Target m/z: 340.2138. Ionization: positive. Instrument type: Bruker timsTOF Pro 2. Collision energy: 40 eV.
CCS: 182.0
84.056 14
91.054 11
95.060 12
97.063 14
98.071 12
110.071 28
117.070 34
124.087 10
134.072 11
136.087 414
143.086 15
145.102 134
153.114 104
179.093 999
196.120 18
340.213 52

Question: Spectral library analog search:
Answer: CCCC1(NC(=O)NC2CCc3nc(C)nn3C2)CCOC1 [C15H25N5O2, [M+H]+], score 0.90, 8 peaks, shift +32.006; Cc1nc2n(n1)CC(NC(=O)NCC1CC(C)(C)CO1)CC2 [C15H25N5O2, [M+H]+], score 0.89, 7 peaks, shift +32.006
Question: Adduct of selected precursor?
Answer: [M+H]+
Question: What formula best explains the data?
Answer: C19H25N5O
Question: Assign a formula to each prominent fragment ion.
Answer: 179.093 C8H11N4O+, 153.114 C7H13N4+, 145.102 C11H13+, 136.087 C7H10N3+, 117.070 C9H9+
Question: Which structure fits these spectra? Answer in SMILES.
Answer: c12nc(C)nn1CC(NC(=O)NCC1(C)Cc3ccccc3C1)CC2
Question: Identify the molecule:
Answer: 1-[(2-methyl-2,3-dihydro-1H-inden-2-yl)methyl]-3-{2-methyl-5H,6H,7H,8H-[1,2,4]triazolo[1,5-a]pyridin-6-yl}urea
